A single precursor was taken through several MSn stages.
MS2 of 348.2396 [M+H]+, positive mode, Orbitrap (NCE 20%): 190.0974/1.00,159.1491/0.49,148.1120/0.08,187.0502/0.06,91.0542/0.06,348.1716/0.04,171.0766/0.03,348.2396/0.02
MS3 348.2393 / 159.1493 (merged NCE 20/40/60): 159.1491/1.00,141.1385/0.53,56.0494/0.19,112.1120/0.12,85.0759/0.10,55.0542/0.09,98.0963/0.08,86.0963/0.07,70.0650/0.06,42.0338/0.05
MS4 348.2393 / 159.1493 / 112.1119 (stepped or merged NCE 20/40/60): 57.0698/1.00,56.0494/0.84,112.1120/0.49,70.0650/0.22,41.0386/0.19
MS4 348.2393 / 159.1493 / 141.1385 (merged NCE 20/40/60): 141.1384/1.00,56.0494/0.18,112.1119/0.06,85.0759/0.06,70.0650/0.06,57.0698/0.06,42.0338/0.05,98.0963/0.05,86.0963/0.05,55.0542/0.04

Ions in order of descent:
C18H30N5O2+, minus C10H11N3O gives C8H19N2O+, minus CH5NO gives C7H14N+
C18H30N5O2+, minus C10H11N3O gives C8H19N2O+, minus H2O gives C8H17N2+
What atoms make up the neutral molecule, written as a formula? C18H29N5O2. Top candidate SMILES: CC(C)(O)CN1CCN(C(=O)Nc2cccnc2N2CCCC2)CC1.
